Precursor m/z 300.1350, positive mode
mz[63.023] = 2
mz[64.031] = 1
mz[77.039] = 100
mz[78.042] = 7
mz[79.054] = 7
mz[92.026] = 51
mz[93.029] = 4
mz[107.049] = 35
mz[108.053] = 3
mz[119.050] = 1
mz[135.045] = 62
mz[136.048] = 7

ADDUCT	[M+H]+
NEUTRAL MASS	299.1270
CANDIDATE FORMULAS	C16H17N3O3 (+2.4 ppm), C11H17F4N3O2 (+6.8 ppm), C11H26ClN3S2 (+6.9 ppm), C9H22FN5OS2 (+9.2 ppm), C11H15F2N7O (-9.7 ppm); 31 CHNOPSFCl formulas within 10 ppm
FORMULA	C16H17N3O3
FRAGMENTS	107.049 C7H7O+, 92.026 C4H2N3+, 79.054 C6H7+, 77.039 C6H5+
GROUPS	methoxy; nitrile; benzene ring
SMILES	C1(CNc2oc(-c3ccc(OC)cc3)nc2C#N)CCCO1
NAME	2-(4-methoxyphenyl)-5-{[(oxolan-2-yl)methyl]amino}-1,3-oxazole-4-carbonitrile
INSTRUMENT	Bruker timsTOF Pro 2
COLLISION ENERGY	60 eV
CCS	176.2
